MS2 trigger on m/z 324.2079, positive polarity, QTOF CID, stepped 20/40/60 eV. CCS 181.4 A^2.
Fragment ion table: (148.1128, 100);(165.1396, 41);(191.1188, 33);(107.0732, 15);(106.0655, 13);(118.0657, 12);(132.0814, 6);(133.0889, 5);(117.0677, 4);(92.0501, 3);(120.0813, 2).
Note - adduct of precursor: [M+H]+. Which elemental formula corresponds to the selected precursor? C20H26N3O+. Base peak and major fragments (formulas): 191.1188 C11H15N2O+, 165.1396 C10H17N2+, 148.1128 C10H14N+, 107.0732 C7H9N+, 106.0655 C7H8N+. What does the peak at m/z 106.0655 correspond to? C7H8N+. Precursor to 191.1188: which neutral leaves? C9H11N. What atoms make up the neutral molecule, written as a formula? C20H25N3O. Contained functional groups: urea; benzene ring; pyridine. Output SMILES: Cc1cccnc1C(NC(=O)NC1Cc2ccccc2C1)C(C)C.
